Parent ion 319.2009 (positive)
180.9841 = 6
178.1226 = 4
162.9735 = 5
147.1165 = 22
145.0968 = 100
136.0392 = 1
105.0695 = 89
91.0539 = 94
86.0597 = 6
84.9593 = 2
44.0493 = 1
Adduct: [M+H]+
Formula: C18H26N2O3
Fragments: 147.1165 C11H15+, 145.0968 C6H13N2O2+, 105.0695 C8H9+, 91.0539 C7H7+, 86.0597 C4H8NO+
Rdbe: 7
Smiles: CNC(=O)C1CN(C(=O)C(Cc2ccccc2)C(C)C)CCO1
Instrument: Orbitrap ID-X
Collision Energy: NCE 30
